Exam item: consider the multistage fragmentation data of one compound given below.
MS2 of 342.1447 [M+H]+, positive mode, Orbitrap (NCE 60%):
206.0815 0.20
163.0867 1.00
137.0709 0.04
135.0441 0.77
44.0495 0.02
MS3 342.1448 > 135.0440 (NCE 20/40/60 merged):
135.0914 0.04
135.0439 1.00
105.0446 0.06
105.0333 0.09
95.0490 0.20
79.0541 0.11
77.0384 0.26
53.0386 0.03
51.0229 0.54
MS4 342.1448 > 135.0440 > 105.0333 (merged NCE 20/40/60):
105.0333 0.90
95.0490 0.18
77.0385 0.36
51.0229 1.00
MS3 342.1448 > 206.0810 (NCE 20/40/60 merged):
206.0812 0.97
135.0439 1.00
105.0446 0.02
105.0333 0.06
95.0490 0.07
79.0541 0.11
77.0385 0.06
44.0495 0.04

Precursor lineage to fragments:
C18H20N3O4+ -(C10H13N3O2)-> C8H7O2+ -(CH2O)-> C7H5O+
C18H20N3O4+ -(C7H8N2O)-> C11H12NO3+
Neutral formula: C18H19N3O4. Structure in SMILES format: O=C(Cc1ccc2c(c1)OCO2)NCCn1nc2c(cc1=O)CCC2.
